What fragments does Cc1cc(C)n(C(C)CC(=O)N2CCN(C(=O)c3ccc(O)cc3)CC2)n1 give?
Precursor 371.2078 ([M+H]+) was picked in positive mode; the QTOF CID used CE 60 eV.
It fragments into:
69.034 ... 3 C4H5O+; 87.092 ... 11 C4H11N2+; 93.034 ... 23 C6H5O+; 97.077 ... 59 C5H9N2+; 113.072 ... 2 C5H9N2O+; 121.029 ... 100 C7H5O2+; 123.092 ... 32 C7H11N2+
